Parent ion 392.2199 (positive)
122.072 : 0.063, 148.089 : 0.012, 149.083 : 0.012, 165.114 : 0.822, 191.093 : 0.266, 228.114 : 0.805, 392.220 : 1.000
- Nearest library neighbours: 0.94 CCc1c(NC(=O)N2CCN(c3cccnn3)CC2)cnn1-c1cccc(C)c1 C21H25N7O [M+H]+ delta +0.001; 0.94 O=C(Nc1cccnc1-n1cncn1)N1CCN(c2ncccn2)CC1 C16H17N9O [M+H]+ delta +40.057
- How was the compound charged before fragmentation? [M+H]+
- Candidate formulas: C21H25N7O (+1.4 ppm), C11H31F2N9S2 (+3.7 ppm), C18H31F2N3O2S (+5.4 ppm), C25H29NO3 (-5.4 ppm), C16H33F3NO4P (+6.9 ppm); 57 CHNOPSFCl formulas within 10 ppm
- Which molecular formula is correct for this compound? C21H25N7O
- Composition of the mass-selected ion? C21H26N7O+
- Write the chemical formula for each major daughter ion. 228.114 C13H14N3O+, 191.093 C9H11N4O+, 165.114 C8H13N4+, 122.072 C6H8N3+
- Structural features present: urea, benzene ring, piperazine, pyrazole
- SMILES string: CCc1c(NC(=O)N2CCN(c3cnccn3)CC2)cnn1-c1cccc(C)c1
- Instrument: Bruker timsTOF Pro 2
- Collision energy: 20 eV
- Collision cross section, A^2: 205.8
